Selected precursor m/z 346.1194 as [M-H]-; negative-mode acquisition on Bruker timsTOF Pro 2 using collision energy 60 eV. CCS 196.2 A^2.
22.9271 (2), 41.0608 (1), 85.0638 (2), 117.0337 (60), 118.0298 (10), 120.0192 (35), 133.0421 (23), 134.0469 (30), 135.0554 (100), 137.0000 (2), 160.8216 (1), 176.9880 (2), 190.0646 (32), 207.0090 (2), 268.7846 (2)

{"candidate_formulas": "C20H17N3O3 (-0.9 ppm), C15H26ClN3S2 (+2.9 ppm), C16H13N9O (+6.8 ppm), C10H15F6N7 (-7.6 ppm); 76 CHNOPSFCl formulas within 10 ppm", "formula": "C20H17N3O3", "groups": "amide, benzene ring, furan, imidazole", "smiles": "O=C(Nc1cccc(OCCn2ccnc2)c1)c1coc2ccccc12"}
